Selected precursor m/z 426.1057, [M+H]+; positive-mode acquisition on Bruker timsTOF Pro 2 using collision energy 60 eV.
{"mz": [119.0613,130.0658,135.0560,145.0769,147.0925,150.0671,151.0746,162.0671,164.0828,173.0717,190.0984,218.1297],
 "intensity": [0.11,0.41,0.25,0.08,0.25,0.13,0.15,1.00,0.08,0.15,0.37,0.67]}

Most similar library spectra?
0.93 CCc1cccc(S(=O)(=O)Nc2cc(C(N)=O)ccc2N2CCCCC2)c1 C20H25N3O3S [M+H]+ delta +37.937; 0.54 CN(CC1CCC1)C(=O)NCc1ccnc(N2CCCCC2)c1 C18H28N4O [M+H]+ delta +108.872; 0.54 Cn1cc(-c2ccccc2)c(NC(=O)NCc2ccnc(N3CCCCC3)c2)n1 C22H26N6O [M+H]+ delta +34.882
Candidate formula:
C19H21ClFN3O3S
Best-matching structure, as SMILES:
Cc1cc(S(=O)(=O)Nc2cc(C(N)=O)ccc2N2CCCCC2)c(Cl)cc1F
